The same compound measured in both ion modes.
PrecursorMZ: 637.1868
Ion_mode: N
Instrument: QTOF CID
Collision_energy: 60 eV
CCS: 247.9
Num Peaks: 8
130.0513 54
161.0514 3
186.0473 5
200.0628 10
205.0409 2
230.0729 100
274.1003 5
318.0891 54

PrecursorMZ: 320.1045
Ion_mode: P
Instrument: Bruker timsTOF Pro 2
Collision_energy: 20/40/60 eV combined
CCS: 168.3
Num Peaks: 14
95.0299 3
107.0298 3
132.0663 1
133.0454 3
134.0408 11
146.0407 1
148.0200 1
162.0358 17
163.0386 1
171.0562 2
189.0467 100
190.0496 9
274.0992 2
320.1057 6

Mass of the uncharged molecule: 319.0970 from 637.1868 as [2M-H]-, 319.0972 from 320.1045 as [M+H]+.
Empirical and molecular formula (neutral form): C15H14FN3O4. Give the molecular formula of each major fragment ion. from the [M+H]+ precursor, 189.0467 C10H6FN2O+. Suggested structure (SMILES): O=C(O)C1CN(C(=O)c2c[nH]nc2-c2ccc(F)cc2)CCO1. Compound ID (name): 4-[3-(4-fluorophenyl)-1H-pyrazole-4-carbonyl]morpholine-2-carboxylic acid.
